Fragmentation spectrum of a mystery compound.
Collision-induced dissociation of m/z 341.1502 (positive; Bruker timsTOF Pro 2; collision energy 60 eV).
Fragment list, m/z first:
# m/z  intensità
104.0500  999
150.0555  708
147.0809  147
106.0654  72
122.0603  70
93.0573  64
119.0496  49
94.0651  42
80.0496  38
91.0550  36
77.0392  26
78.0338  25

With [M+H]+ as the ion type, we get M = 341.1502 - 1.0073 = 340.1429.
Got 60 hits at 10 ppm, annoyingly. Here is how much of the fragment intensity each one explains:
C19H20N2O4 +1.8 ppm, 97%
C13H21N6O3P +4.8 ppm, 98%
C12H17FN8O3 +6.3 ppm, 98%
Parsimony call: C19H20N2O4 (+1.8 ppm, RDBE 11) beats C13H21N6O3P, which covers the fragments equally but needs more heteroatom kinds.
MS2 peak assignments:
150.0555 C8H8NO2+, loss of C11H13NO2
147.0809 C10H11O+, loss of C9H10N2O3
122.0603 C7H8NO+, loss of C12H13NO3
119.0496 C8H7O+, loss of C11H14N2O3
106.0654 C7H8N+, loss of C12H13NO4
104.0500 C7H6N+, loss of C12H15NO4
93.0573 C6H7N+, loss of C13H14NO4
Possible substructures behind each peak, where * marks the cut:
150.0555 *C(Cc1ccncc1)C(=O)O
147.0809 *Cc1ccc2c(c1)CCCO2
106.0654 *C(*)Cc1ccncc1
104.0500 *C(*)Cc1ccncc1
Name: 2-[2-(3,4-dihydro-2H-1-benzopyran-6-yl)acetamido]-3-(pyridin-4-yl)propanoic acid; Formula: C19H20N2O4; SMILES: O=C(Cc1ccc2c(c1)CCCO2)NC(Cc1ccncc1)C(=O)O
